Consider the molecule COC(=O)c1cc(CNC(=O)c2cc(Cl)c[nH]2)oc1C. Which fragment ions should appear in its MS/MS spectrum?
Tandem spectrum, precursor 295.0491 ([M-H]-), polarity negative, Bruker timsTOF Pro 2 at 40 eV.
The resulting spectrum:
MZ | 168.0665 | 143.0023 | 136.0405 | 99.9962 | 94.0299
INTENSITY | 2 | 4 | 100 | 6 | 40
label | C8H10NO3- | C5H4ClN2O- | C7H6NO2- | C4H3ClN- | C5H4NO-
Collision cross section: 174.8
